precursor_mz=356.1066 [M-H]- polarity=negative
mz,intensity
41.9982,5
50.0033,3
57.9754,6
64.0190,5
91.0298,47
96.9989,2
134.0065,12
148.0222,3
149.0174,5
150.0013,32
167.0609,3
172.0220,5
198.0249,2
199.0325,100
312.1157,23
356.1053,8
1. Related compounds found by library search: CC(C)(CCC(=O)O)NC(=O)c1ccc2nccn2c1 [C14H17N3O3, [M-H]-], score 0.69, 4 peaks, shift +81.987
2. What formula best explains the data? C18H19N3O3S
3. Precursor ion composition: C18H18N3O3S-
4. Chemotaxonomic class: Organic acids and derivatives > Carboxylic acids and derivatives > Amino acids, peptides, and analogues
5. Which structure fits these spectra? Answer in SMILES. CCC(C)C(NC(=O)c1ccc2nc(-n3cccc3)sc2c1)C(=O)O
6. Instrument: Orbitrap ID-X, MSn scans merged into one pseudo-MS2
7. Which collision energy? NCE 20/30/40/60 merged
